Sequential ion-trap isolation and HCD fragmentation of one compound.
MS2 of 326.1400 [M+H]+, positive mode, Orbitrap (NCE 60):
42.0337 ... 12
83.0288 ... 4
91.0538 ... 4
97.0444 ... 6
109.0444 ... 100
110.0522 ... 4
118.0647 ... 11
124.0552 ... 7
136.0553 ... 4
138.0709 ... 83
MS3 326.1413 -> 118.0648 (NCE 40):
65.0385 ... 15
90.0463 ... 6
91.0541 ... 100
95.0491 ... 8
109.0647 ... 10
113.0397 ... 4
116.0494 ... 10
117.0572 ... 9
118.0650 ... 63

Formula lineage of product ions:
C17H17FN5O+ -(C9H9FN4O)-> C8H8N+
{"formula": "C17H16FN5O", "smiles": "Cc1ccc(-c2nnn(CC(=O)N(C)c3ccc(F)cc3)n2)cc1"}
